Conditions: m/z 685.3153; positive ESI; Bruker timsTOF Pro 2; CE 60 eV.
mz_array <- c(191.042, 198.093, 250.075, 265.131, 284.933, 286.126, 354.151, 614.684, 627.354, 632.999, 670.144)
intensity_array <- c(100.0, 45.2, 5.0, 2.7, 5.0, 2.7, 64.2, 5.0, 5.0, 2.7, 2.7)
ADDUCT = [2M+Na]+
NEUTRAL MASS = 331.1644
FORMULA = C16H21N5O3
PRECURSOR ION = C32H42N10NaO6+
SMILES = CC(C)(C)n1cc(C#N)cc1NC(=O)NCCN1C(=O)CCC1=O
